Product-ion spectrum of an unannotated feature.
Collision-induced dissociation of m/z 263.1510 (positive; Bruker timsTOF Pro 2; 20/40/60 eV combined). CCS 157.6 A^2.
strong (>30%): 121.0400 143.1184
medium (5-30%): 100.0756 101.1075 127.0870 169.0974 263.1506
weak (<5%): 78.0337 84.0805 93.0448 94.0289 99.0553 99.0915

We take [M+H]+, so the intact neutral weighs 263.1510 - 1.0073 = 262.1437 Da.
Accurate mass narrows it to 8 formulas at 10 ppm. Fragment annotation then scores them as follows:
C10H19FN4O3 -1.5 ppm, 39%
C13H18N4O2 +2.9 ppm, 97%
C11H23N2O3P -3.5 ppm, 39%
C12H23ClN2O2 -4.1 ppm, 36%
C8H19ClN8 +6.1 ppm, 3%
With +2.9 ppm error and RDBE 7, C13H18N4O2 fits the fragments better than the alternatives.
Observed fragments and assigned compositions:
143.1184 C7H15N2O+, loss of C6H4N2O
127.0870 C6H11N2O+, loss of C7H8N2O
121.0400 C6H5N2O+, loss of C7H14N2O
101.1075 C5H13N2+, loss of C8H6N2O2
100.0756 C5H10NO+, loss of C8H9N3O
Putative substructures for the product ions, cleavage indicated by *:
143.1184 *N1CCCN(C(C)=O)CC1
121.0400 *C(=O)Nc1cccnc1
101.1075 *N1CCCN(*)CC1
Formula C13H18N4O2 - structure O=C(Nc1cccnc1)N1CCCN(C(C)=O)CC1.
